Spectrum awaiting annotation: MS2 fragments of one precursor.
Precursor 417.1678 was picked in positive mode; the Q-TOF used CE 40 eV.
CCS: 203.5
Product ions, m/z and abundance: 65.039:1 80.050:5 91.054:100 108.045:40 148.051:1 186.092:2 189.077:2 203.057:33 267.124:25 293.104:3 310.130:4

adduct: [M+H]+
diagnostic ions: 91.054 = benzyl/tropylium
formula: C22H20N6O3
groups: amide; benzene ring; pyridine; pyrazole
smiles: Cc1c(C(=O)NCc2cccnc2OCc2ccccc2)cnn1-c1ccc(=O)[nH]n1
name: N-{[2-(benzyloxy)pyridin-3-yl]methyl}-5-methyl-1-(6-oxo-1,6-dihydropyridazin-3-yl)-1H-pyrazole-4-carboxamide
